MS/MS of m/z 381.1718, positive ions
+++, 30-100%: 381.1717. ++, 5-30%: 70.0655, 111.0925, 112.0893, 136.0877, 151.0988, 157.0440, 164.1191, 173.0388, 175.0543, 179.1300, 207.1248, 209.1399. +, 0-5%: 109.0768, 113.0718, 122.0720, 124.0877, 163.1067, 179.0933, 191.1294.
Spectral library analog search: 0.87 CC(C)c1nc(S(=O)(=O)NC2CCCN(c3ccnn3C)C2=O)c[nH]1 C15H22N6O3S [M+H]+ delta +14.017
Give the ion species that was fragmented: [M+H]+
Which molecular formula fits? C16H24N6O3S
Fragment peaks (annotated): 209.1399 C10H17N4O+, 207.1248 C10H15N4O+, 164.1191 C9H14N3+, 157.0440 C6H9N2OS+, 111.0925 C6H11N2+
Proposed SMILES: CCn1nccc1N1CCCC(NS(=O)(=O)c2c[nH]c(C(C)C)n2)C1=O
Known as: N-[1-(1-ethyl-1H-pyrazol-5-yl)-2-oxopiperidin-3-yl]-2-(propan-2-yl)-1H-imidazole-4-sulfonamide
Instrument: Bruker timsTOF Pro 2
Collision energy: stepped 20/40/60 eV
CCS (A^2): 188.0
